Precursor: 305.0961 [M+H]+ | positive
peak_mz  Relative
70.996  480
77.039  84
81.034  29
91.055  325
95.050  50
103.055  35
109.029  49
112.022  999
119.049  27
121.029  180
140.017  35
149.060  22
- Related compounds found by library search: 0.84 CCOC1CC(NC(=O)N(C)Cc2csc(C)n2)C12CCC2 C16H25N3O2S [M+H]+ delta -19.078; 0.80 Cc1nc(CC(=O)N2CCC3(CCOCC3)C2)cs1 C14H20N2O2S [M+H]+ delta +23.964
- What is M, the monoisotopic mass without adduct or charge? 304.0882
- Candidate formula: C15H16N2O3S
- Structural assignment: Cc1nc(CC(=O)NCC2COc3ccccc3O2)cs1
- Any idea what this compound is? N-[(2,3-dihydro-1,4-benzodioxin-2-yl)methyl]-2-(2-methyl-1,3-thiazol-4-yl)acetamide
- MS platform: Bruker timsTOF Pro 2
- Which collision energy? 60 eV
- CCS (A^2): 163.8
